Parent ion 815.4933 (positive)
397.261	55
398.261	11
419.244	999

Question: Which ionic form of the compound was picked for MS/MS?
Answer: [2M+Na]+
Question: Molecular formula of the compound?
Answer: C23H32N4O2
Question: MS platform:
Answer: Bruker timsTOF Pro 2
Question: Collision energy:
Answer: 20/40/60 eV combined
Question: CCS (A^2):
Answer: 282.1
